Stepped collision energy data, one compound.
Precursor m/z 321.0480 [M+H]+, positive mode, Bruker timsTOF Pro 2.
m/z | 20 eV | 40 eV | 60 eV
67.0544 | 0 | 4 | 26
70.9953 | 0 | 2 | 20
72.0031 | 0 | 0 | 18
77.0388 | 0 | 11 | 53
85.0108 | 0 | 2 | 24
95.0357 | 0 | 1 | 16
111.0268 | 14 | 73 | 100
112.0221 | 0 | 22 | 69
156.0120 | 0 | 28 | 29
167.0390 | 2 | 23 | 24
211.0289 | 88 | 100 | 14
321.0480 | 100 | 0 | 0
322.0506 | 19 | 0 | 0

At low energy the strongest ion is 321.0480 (C13H13N4O2S2+), but at high energy 111.0268 (C6H7S+) outgrows it.
FRAGMENTS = 211.0289 C7H7N4O2S+, 167.0390 C6H7N4S+, 156.0120 C6H6NO2S+, 112.0221 C5H6NS+, 111.0268 C6H7S+, 85.0108 C4H5S+
FORMULA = C13H12N4O2S2
SMILES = Cc1nc(-c2nnc[nH]2)sc1C(=O)OCCc1cccs1
